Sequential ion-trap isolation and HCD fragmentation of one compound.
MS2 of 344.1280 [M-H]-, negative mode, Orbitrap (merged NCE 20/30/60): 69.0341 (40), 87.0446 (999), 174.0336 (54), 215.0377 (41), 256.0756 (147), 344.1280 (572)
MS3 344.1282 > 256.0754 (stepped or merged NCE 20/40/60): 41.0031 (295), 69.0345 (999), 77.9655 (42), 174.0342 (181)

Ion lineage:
C14H22N3O5S- -(C4H8O2)-> C10H14N3O3S-
formula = C14H23N3O5S
smiles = CCn1cc(S(=O)(=O)N2CCC(O)(C(C)(C)C(=O)O)CC2)cn1
